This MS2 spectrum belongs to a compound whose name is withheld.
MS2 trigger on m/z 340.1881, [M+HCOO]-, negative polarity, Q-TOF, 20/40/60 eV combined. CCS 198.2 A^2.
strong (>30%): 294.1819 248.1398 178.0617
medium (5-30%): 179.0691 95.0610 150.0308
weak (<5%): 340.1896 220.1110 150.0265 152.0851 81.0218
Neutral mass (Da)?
295.1896
What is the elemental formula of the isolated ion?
C16H26N3O5-
Label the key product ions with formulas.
294.1819 C15H24N3O3-; 248.1398 C13H18N3O2-; 178.0617 C8H8N3O2-; 150.0308 C6H4N3O2-; 95.0610 C5H7N2-
Fragment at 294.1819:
C15H24N3O3-
From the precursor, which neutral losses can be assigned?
CH2O2 (formic acid from the adduct) to 294.1819
Chemical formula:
C15H25N3O3
Note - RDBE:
5
Can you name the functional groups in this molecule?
amide; alcohol; pyrazole
Structure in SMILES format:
CCOC1CC(O)(CNC(=O)c2cnn(CC)c2)C1(C)C
Q: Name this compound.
N-[(3-ethoxy-1-hydroxy-2,2-dimethylcyclobutyl)methyl]-1-ethyl-1H-pyrazole-4-carboxamide
